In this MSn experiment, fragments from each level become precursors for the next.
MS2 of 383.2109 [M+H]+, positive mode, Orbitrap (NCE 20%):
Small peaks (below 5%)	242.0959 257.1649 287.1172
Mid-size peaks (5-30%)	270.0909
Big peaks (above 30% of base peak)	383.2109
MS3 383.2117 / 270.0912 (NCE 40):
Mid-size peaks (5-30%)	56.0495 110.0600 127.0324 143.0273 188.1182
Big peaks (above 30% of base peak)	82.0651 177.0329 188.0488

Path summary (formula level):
C18H31N4O3S+, minus C7H15N gives C11H16N3O3S+
{"formula": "C18H30N4O3S", "smiles": "CCn1cnc(S(=O)(=O)N2CCC(C(=O)NC3CCCCCC3)CC2)c1", "name": "N-cycloheptyl-1-[(1-ethyl-1H-imidazol-4-yl)sulfonyl]piperidine-4-carboxamide"}
